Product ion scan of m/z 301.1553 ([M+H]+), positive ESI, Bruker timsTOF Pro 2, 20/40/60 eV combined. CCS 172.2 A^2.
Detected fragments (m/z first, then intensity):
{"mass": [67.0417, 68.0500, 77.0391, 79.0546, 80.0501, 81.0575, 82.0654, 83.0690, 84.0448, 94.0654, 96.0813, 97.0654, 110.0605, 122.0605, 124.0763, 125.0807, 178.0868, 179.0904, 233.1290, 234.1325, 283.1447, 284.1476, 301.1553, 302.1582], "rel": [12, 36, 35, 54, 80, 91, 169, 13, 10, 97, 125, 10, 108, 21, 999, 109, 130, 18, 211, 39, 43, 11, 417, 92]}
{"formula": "C17H20N2O3", "smiles": "CC(C)c1cnc(COc2cccc(NC(=O)C3CC3)c2)o1"}
